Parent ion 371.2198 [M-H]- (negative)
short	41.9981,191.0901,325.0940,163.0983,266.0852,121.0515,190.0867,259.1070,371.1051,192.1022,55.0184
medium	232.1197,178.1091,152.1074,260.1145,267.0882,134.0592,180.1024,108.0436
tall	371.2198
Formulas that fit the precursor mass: C19H28N6O2 (-0.8 ppm), C21H31F3O2 (-1.4 ppm), C12H33FN8S2 (+4.6 ppm), C27H29F (+4.7 ppm); 21 CHNOPSFCl formulas within 5 ppm. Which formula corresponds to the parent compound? C19H28N6O2. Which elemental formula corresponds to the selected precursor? C19H27N6O2-. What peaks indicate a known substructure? 41.9981 = cyanate. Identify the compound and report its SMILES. O=C(Nc1cnc(N2CCNCC2)nc1)C1CC(=O)N(C2CCCCC2)C1. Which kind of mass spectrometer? Orbitrap ID-X. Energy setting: NCE 20/60 merged.
